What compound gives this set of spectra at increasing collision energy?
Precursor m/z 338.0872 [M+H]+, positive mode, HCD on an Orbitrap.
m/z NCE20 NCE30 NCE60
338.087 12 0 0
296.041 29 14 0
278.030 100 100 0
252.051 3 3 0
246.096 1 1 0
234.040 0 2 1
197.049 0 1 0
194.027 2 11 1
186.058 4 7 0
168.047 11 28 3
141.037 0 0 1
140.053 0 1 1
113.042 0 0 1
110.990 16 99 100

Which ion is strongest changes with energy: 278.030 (C13H12NO2S2+) at the low end, 110.990 (C5H3OS+) at the high end.
MS2 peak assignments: 296.041 C13H14NO3S2+; 278.030 C13H12NO2S2+; 194.027 C9H8NO2S+; 168.047 C8H10NOS+; 110.990 C5H3OS+
Give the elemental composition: C16H19NO3S2
Annotation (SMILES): CCc1c(C)sc(NC(=O)c2cccs2)c1C(=O)OC(C)C
